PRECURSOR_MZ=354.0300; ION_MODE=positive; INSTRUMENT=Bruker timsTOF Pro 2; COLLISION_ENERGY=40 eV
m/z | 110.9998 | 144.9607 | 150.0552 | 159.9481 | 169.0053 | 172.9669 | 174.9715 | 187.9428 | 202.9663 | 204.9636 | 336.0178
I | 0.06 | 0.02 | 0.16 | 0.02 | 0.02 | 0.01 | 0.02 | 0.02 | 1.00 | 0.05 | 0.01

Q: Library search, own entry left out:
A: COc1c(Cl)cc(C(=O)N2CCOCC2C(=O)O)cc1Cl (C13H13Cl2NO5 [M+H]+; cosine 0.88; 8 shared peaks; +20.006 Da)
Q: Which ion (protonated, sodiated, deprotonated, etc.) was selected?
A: [M+H]+
Q: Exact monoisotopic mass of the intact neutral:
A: 353.0222
Q: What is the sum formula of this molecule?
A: C16H13Cl2NO4
Q: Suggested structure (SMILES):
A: COc1c(Cl)cc(C(=O)Nc2ccc3c(c2)OCCO3)cc1Cl
